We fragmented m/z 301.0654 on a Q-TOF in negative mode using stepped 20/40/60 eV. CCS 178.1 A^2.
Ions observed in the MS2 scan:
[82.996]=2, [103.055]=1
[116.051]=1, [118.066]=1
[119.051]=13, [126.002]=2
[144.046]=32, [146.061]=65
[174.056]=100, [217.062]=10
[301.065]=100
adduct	[M-H]-
formula	C15H14N2O3S
smiles	CC(NC(=O)c1cccs1)c1ccc2c(c1)NC(=O)CO2
